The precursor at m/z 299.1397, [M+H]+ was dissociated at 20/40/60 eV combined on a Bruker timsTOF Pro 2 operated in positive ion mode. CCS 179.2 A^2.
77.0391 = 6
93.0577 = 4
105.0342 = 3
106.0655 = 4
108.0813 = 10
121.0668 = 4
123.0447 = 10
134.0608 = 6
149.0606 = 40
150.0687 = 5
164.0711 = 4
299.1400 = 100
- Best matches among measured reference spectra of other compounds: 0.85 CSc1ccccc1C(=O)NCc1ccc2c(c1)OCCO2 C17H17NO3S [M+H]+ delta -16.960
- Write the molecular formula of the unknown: C17H18N2O3
- Going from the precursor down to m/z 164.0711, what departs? C8H9NO
- Substructure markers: 77.0391 = phenyl
- Tentative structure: CCc1cnccc1C(=O)NCc1ccc2c(c1)OCCO2
